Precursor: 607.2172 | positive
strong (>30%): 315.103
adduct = [2M+Na]+
formula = C14H14F2N4O
instrument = Bruker timsTOF Pro 2
collision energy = 20 eV
ccs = 236.0
